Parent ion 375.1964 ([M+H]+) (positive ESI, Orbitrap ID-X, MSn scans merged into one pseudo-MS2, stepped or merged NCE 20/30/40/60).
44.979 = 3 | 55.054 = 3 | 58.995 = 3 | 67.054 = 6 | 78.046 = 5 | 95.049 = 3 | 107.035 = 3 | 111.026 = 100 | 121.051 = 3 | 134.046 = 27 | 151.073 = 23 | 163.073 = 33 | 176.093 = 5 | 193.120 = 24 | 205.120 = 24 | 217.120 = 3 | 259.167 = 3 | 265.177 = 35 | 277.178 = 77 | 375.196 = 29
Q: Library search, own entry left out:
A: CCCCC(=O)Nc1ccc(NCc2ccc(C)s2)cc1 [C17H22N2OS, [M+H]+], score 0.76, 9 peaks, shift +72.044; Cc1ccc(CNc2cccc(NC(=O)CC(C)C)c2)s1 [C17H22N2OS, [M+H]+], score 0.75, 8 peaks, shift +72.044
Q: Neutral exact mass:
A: 374.1889
Q: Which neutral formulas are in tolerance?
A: C18H26N6OS (+0.6 ppm), C13H21F3N10 (-3.1 ppm), C19H28F2O5 (-3.6 ppm), C15H24F6N4 (-3.7 ppm), C17H30N2O5S (+4.2 ppm); 33 CHNOPSFCl formulas within 5 ppm
Q: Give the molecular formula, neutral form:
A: C18H26N6OS
Q: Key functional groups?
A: alcohol; thiophene; imidazole; pyrimidine
Q: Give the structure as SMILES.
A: CCCn1cnc2c(NCc3ccc(C)s3)nc(NC(CC)CO)nc21
Q: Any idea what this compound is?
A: GV-58
